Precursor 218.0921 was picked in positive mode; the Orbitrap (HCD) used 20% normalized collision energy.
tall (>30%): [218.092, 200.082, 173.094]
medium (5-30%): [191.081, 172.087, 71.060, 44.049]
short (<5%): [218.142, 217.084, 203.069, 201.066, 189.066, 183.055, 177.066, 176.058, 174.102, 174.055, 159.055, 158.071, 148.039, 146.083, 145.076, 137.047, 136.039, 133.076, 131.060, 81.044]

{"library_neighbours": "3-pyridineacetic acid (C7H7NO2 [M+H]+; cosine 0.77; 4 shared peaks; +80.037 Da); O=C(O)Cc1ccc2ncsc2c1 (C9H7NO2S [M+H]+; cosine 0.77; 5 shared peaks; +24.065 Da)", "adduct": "[M+H]+", "candidate_formulas": "C11H11N3O2 (-1.4 ppm), C8H15ClF3N (+1.4 ppm), C6H12ClN7 (+2.5 ppm), C6H11F4N3O (+4.6 ppm)", "formula": "C11H11N3O2", "fragments": "200.082 C11H10N3O+; 174.102 C10H12N3+; 173.094 C10H11N3+; 172.087 C10H10N3+", "smiles": "Cn1cc(Nc2cccc(C(=O)O)c2)cn1"}
